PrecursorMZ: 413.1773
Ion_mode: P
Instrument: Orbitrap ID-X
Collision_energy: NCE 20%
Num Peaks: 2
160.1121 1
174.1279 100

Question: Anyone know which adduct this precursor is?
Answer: [M]+
Question: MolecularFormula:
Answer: C22H27N3O3S
Question: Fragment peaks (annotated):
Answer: 174.1279 C12H16N+
Question: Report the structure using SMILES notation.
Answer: Cc1cc(C)c2c(c1)N(CC(=O)N1c3ccc(S(N)(=O)=O)cc3CC1C)CCC2
